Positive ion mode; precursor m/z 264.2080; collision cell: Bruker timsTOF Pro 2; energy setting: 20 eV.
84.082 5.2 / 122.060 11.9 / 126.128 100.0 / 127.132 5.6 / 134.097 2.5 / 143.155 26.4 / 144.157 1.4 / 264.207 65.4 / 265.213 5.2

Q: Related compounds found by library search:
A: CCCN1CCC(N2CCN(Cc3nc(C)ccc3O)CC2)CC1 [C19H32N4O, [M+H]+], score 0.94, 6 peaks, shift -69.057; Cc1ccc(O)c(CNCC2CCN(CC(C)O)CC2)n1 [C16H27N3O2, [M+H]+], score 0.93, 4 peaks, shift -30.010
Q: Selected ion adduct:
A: [M+H]+
Q: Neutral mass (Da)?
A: 263.1998
Q: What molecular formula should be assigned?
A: C15H25N3O
Q: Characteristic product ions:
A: 84.082 = tetrahydropyridinium (piperidine type)
Q: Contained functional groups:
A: secondary amine, tertiary amine, pyridine, piperidine
Q: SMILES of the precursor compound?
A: Cc1ccc(O)c(CNC2CCN(C(C)C)CC2)n1
